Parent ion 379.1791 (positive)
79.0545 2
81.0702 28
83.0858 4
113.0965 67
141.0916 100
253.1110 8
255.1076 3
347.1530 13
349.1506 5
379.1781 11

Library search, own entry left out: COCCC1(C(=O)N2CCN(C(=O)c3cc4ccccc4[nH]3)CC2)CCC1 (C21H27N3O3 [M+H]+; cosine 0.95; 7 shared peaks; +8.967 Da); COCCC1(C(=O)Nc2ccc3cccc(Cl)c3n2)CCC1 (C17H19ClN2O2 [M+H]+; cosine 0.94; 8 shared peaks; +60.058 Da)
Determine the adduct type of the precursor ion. [M+H]+
Mass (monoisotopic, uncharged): 378.1710
Which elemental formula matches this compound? C20H27ClN2O3
Which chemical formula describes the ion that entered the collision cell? C20H28ClN2O3+
Which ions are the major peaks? 347.1530 C19H24ClN2O2+; 253.1110 C13H18ClN2O+; 141.0916 C8H13O2+; 113.0965 C7H13O+; 83.0858 C6H11+; 81.0702 C6H9+
Identify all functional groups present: amide, methoxy, benzene ring, piperidine, aryl chloride
Proposed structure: c1cc(Cl)c(NC(=O)C2(CCOC)CCC2)cc1C(=O)N1CCCCC1
What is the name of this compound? N-[2-chloro-5-(piperidine-1-carbonyl)phenyl]-1-(2-methoxyethyl)cyclobutane-1-carboxamide
Instrument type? Bruker timsTOF Pro 2
CE: 20 eV
CCS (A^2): 193.1
